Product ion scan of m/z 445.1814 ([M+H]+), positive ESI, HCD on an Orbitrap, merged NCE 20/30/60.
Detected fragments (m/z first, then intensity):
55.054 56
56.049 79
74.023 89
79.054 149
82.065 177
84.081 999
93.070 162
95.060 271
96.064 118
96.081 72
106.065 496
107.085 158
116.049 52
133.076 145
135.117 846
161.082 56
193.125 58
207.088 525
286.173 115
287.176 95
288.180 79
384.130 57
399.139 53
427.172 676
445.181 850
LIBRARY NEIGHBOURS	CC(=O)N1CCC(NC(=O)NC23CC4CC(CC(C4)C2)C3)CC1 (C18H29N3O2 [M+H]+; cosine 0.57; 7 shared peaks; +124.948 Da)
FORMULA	C25H30Cl2N2O
GROUPS	alcohol; secondary amine; benzene ring; pyridine; piperidine; aryl chloride
SMILES	OC(c1cc(C23CC4CC(CC(C4)C2)C3)nc2c(Cl)cc(Cl)cc12)C1CCCCN1
